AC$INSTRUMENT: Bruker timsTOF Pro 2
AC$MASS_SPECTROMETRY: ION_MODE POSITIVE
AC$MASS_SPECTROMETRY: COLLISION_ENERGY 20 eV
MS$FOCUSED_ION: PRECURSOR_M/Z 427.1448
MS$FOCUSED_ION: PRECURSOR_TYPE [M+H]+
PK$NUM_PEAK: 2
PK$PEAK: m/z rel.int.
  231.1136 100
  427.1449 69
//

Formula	C21H22N4O4S
Precursor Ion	C21H23N4O4S+
Smiles	COc1cc(OC)cc(C(NS(=O)(=O)Cc2ccc(C#N)cc2)c2nccn2C)c1
Name	1-(4-cyanophenyl)-N-[(3,5-dimethoxyphenyl)(1-methyl-1H-imidazol-2-yl)methyl]methanesulfonamide
